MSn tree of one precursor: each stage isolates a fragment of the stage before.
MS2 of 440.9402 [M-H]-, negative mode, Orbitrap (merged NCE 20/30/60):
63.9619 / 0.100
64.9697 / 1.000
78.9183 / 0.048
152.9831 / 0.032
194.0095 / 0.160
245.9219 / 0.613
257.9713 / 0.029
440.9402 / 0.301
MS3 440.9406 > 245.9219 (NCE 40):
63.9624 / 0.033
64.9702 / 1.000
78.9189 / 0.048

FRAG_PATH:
C16H14BrN2O2S3- -(C9H9NS2)-> C7H5BrNO2S-
FORMULA	C16H15BrN2O2S3
SMILES	Cc1nc(-c2cc(S(=O)(=O)NCc3ccc(Br)cc3)c(C)s2)cs1
